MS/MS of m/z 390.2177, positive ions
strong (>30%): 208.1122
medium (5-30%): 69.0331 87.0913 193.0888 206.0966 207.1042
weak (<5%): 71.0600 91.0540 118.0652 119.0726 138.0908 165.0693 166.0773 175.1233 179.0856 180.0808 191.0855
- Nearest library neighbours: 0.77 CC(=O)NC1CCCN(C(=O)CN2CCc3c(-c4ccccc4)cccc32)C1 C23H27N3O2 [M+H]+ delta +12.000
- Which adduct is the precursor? [M+H]+
- Candidate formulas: C24H27N3O2 (+0.2 ppm), C16H31N5O4S (+1.9 ppm), C12H30F2N7O3P (-3.0 ppm), C14H33FN3O6P (+3.4 ppm), C11H32ClN9O2S (+4.1 ppm); 31 CHNOPSFCl formulas within 5 ppm
- Formula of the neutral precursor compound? C24H27N3O2
- Label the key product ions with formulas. 208.1122 C15H14N+, 207.1042 C15H13N+, 206.0966 C15H12N+, 193.0888 C14H11N+, 180.0808 C13H10N+, 179.0856 C14H11+, 87.0913 C4H11N2+, 69.0331 C4H5O+
- Structure, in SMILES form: O=C(C1CC1)N1CCN(C(=O)C(c2ccccc2)N2CCc3ccccc32)CC1
- Instrument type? Orbitrap ID-X
- Energy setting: NCE 60%
